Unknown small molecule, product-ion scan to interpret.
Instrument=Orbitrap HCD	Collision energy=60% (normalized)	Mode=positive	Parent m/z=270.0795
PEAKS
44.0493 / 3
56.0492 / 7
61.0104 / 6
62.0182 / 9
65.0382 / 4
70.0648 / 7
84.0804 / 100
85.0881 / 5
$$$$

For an [M+H]+ ion, the uncharged species has mass 270.0795 - 1.0073 = 269.0722 Da.
formula_candidates=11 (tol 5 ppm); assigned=C12H15NO4S; error=+0.2 ppm; rdbe=6
Assigned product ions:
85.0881 C5H11N+, loss of C7H5O4S
84.0804 C5H10N+, loss of C7H6O4S; tetrahydropyridinium (piperidine type)
70.0648 C4H8N+, loss of C8H8O4S
65.0382 C5H5+, loss of C7H11NO4S
56.0492 C3H6N+, loss of C9H10O4S
44.0493 C2H6N+, loss of C10H10O4S
Proposed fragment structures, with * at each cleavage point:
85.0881 *N1CCCCC1
84.0804 *N1CCCCC1
With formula C12H15NO4S, the structure that explains the spectrum is O=C(O)c1cccc(S(=O)(=O)N2CCCCC2)c1.
